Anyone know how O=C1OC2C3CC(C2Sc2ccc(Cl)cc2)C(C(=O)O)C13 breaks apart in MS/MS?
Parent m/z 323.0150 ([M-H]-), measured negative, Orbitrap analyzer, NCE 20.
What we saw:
115.0026 100
142.9714 54 C6H4ClS-
323.0125 26 C15H12ClO4S-
71.0130 16 C3H3O2-
279.0230 11 C14H12ClO2S-
